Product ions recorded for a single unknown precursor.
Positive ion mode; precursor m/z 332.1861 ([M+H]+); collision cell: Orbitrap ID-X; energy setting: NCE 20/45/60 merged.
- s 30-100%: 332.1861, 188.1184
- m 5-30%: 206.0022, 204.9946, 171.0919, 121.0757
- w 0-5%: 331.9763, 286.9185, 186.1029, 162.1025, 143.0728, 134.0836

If [M+H]+ is correct, the neutral compound is 332.1861 - 1.0073 = 331.1788 Da.
Formula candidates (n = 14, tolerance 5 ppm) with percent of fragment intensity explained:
C10H27FN5O4P +1.1 ppm, 66%
C20H21N5 -2.6 ppm, 81%
C13H26N5O3P +4.5 ppm, 10%
Fragment-based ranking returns C20H21N5; error = -2.6 ppm, RDBE = 13.
Main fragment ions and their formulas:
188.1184 C11H14N3+, loss of C9H8N2
186.1029 C11H12N3+, loss of C9H10N2
171.0919 C11H11N2+, loss of C9H11N3
162.1025 C9H12N3+, loss of C11H10N2
121.0757 C7H9N2+, loss of C13H13N3
Fragment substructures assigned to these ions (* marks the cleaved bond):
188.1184 *CCN(CC*)c1ccc(C2CC2)nn1
186.1029 *CCN(CC*)c1ccc(C2CC2)nn1
121.0757 *c1ccc(C2CC2)nn1
The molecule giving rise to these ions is c1ccc2c(N3CCN(c4ccc(C5CC5)nn4)CC3)ccnc2c1 (C20H21N5).
